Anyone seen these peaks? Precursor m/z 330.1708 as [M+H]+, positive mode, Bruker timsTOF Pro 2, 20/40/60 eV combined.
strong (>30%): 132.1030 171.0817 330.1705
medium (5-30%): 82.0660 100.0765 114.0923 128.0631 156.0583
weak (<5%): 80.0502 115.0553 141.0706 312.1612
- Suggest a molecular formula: C19H23NO4
- Enter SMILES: COc1ccc2cccc(CC(=O)N3CC(OC)CC3CO)c2c1
